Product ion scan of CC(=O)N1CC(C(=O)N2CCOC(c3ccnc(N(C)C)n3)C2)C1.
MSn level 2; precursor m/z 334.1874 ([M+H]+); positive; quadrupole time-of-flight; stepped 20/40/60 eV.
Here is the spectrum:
98.061 -> I=14
138.104 -> I=13
150.104 -> I=20
166.099 -> I=18
221.141 -> I=10
263.151 -> I=20
292.178 -> I=14
334.188 -> I=100
CCS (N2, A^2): 166.3
